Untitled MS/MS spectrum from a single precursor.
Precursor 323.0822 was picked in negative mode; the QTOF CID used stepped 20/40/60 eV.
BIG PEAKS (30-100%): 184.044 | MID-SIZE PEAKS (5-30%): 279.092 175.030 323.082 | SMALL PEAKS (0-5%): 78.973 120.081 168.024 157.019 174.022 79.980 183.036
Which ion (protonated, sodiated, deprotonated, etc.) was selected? [M-H]-
Provide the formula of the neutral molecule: C13H16N4O4S
Enter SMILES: Cc1ccc(S(=O)(=O)NCc2cnn(C)n2)c(C)c1C(=O)O
